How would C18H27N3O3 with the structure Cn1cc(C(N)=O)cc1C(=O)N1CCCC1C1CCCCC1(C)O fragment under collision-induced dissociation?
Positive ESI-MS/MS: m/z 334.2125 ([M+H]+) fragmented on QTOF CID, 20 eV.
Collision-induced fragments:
strong (>30%): 151.0509 [C7H7N2O2+] 220.1085 [C11H14N3O2+] 316.2026 [C18H26N3O2+]
Collision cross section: 183.1
